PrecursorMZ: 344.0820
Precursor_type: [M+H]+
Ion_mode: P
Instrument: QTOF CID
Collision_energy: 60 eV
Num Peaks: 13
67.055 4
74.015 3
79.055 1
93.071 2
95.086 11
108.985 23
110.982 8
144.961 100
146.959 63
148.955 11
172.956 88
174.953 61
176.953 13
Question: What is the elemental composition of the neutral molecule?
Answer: C16H19Cl2NO3
Question: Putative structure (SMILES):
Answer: COC(=O)C1(NC(=O)c2cc(Cl)ccc2Cl)CCCCCC1
